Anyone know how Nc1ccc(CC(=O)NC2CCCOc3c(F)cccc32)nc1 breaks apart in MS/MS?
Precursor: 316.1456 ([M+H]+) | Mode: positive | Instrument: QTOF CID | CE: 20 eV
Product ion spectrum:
S (>30%):
152.082 [C7H10N3O+]; 316.146 [C17H19FN3O2+]; 165.072 [C10H10FO+]; 107.061 [C6H7N2+]
M (5-30%):
135.056 [C7H7N2O+]
W (<5%):
145.066; 137.077 [C9H10F+]
